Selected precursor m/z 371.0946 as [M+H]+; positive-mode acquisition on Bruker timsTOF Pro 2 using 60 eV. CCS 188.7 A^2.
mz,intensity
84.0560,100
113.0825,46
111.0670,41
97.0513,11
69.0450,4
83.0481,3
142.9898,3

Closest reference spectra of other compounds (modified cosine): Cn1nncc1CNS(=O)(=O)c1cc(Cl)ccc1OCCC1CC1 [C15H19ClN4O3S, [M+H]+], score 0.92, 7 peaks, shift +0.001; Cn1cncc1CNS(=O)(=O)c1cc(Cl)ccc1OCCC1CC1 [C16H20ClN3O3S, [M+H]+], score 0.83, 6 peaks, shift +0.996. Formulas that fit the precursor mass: C15H19ClN4O3S (+1.8 ppm), C15H21F3O3S2 (-3.0 ppm), C9H21ClF2N4O5S (-4.3 ppm), C12H23ClN4O3S2 (-7.3 ppm), C13H24Cl2F3O2P (+8.2 ppm); 155 CHNOPSFCl formulas within 10 ppm. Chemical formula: C15H19ClN4O3S. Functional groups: sulfonamide, benzene ring, aryl chloride. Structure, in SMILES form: Cn1nncc1CNS(=O)(=O)c1cc(Cl)ccc1OCC1CCC1.
